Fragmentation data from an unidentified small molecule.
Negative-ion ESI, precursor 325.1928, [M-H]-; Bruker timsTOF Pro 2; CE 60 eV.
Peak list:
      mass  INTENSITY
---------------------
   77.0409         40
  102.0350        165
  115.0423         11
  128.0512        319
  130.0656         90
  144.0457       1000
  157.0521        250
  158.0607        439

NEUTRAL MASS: 326.1994
PRECURSOR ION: C20H25N2O2-
FORMULA: C20H26N2O2
GROUPS: amide; benzene ring; pyridine
NAME: N-(3-cyclohexylpropyl)-2-(4-oxo-1,4-dihydroquinolin-1-yl)acetamide
SMILES: O=C(Cn1ccc(=O)c2ccccc21)NCCCC1CCCCC1
